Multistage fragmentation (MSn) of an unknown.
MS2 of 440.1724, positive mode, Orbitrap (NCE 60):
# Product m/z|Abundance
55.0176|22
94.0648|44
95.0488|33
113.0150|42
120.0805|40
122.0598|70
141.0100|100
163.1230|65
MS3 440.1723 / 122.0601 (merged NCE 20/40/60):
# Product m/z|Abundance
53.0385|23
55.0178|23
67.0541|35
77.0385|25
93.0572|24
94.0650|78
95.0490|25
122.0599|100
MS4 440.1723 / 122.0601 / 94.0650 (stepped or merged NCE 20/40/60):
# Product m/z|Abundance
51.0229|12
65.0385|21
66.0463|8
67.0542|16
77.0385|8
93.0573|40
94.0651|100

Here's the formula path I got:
C24H27ClN3O3+, minus C17H19ClN2O2 gives C7H8NO+, minus CO gives C6H8N+
1. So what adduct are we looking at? [M+H]+
2. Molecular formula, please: C24H26ClN3O3
3. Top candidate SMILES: O=C(COc1ccc(Cl)cc1)NCC(c1ccco1)N1CCN(c2ccccc2)CC1
